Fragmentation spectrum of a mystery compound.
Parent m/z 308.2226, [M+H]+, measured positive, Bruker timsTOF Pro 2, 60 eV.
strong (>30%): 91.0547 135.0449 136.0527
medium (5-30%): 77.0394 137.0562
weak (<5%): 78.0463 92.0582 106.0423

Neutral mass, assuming [M+H]+: 308.2226 - 1.0073 = 307.2153 Da.
Accurate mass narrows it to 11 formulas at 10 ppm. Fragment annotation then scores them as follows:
C11H29N7OS -0.3 ppm, 40%
C18H29NO3 +1.9 ppm, 97%
C13H30ClN5O +4.7 ppm, 76%
C12H30N5O2P +5.2 ppm, 38%
C11H26FN7O2 +6.9 ppm, 38%
The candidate C18H29NO3 wins on explained fragment intensity; error +1.9 ppm, RDBE 5.
Candidate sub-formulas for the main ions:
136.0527 C8H8O2+, loss of C10H22NO
135.0449 C8H7O2+, loss of C10H23NO
91.0547 C7H7+, loss of C11H23NO3; benzyl/tropylium
78.0463 C6H6+, loss of C12H24NO3
77.0394 C6H5+, loss of C12H25NO3; phenyl
Annotation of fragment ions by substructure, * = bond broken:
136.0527 *c1cccc(OC)c1OC
135.0449 *c1cccc(OC)c1OC
Note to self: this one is OC1(C(C)C)CCC(NCc2cccc(OC)c2OC)CC1, C18H29NO3.
